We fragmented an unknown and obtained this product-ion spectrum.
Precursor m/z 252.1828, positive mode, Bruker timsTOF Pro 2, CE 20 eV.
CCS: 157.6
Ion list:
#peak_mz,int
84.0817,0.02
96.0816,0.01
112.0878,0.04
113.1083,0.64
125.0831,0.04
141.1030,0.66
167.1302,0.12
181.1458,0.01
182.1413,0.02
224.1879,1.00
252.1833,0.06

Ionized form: [M+H]+
Elemental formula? C12H21N5O
List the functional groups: lactam; tertiary amine; piperazine
Structure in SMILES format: CCC1C(=O)NCCN1Cc1ncnn1C(C)C
